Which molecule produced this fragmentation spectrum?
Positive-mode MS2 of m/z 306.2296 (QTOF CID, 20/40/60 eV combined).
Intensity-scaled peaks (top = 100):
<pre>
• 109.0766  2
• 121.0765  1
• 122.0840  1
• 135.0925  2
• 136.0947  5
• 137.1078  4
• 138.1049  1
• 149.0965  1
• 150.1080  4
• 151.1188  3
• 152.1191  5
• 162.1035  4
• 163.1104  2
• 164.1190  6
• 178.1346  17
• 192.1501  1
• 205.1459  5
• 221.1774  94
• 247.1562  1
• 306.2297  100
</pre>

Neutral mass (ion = [M+H]+): 306.2296 - 1.0073 = 305.2223 Da.
The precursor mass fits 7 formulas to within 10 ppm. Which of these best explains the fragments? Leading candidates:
C13H28FN5O2 -1.2 ppm, 91%
C16H27N5O +2.5 ppm, 93%
C14H32N3O2P -2.9 ppm, 70%
C15H32ClN3O -3.5 ppm, 63%
C13H31N5OS -8.5 ppm, 3%
Highest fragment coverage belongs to C16H27N5O, which deviates by +2.5 ppm and has RDBE 6.
Given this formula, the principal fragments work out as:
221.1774 C12H21N4+, loss of C4H7NO
205.1459 C11H17N4+, loss of C5H11NO
178.1346 C10H16N3+, loss of C6H12N2O
164.1190 C9H14N3+, loss of C7H14N2O
162.1035 C9H12N3+, loss of C7H16N2O
152.1191 C8H14N3+, loss of C8H14N2O
137.1078 C8H13N2+, loss of C8H15N3O
Fragment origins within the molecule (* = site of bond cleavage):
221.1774 *N1CCN(c2cc(C)nc(C(C)C)n2)CC1
152.1191 *N(*)c1cc(C)nc(C(C)C)n1
137.1078 *c1cc(C)nc(C(C)C)n1
Taken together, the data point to C(C)(C)c1nc(C)cc(N2CCN(C(=O)NC(C)C)CC2)n1 (C16H27N5O).
